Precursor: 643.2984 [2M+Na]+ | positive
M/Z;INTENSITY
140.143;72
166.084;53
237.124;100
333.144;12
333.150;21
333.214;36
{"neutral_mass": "310.1542", "formula": "C16H18N6O", "precursor_ion": "C32H36N12NaO2+", "rdbe": "11", "groups": "amide; benzene ring; pyrazole", "smiles": "CC(C)(C)n1cc(C(=O)Nc2cccc(-c3nnc[nH]3)c2)cn1", "instrument": "Bruker timsTOF Pro 2", "collision_energy": "60 eV", "ccs": "257.7"}
